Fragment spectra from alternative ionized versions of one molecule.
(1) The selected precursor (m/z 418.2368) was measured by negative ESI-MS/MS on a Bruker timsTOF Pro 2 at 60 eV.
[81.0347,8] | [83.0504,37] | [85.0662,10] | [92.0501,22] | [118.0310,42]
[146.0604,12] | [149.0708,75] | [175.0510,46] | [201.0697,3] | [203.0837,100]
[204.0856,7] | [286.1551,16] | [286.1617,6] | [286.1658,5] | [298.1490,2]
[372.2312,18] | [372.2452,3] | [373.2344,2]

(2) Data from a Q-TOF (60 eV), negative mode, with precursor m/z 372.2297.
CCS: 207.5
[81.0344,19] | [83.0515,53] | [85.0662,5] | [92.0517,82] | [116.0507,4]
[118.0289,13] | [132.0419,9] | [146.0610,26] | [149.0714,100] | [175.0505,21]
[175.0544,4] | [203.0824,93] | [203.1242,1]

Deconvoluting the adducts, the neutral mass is 373.2386 from 418.2368 as [M+HCOO]-; 373.2370 from 372.2297 as [M-H]-.
Question: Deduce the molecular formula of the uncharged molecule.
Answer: C21H31N3O3
Question: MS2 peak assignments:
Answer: from the [M+HCOO]- precursor, 203.0837 C11H11N2O2-; 175.0510 C9H7N2O2-; 118.0310 C7H4NO-; 92.0501 C6H6N-; 83.0504 C5H7O-
Question: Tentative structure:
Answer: CNC(=O)c1cccc(NC(=O)C(C)N2CCC(OC3CCCC3)CC2)c1
Question: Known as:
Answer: 3-{2-[4-(cyclopentyloxy)piperidin-1-yl]propanamido}-N-methylbenzamide
